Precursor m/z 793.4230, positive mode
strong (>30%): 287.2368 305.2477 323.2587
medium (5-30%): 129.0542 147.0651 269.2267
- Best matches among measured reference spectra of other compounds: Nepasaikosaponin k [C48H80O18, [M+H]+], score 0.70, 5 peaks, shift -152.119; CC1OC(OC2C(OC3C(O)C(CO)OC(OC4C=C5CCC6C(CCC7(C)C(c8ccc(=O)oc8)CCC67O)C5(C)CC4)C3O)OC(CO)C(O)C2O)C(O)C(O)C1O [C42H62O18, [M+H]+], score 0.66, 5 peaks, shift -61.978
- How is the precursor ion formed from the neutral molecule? [M+H]+
- Enter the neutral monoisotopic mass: 792.4144
- Suggest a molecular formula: C38H64O17
- Class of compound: Prenol lipids / Terpene glycosides
- Substructure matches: alcohol, glycoside
- Connectivity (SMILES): CC1OC(OC2C(CO)OC(OC3CCC4(C)C5CCC(C)(C(CO)OC6OC(CO)C(O)C(O)C6O)CC5=CCC4C3(C)C)C(O)C2O)C(O)C(O)C1O
- Instrument: Orbitrap ID-X
- Energy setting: NCE 20
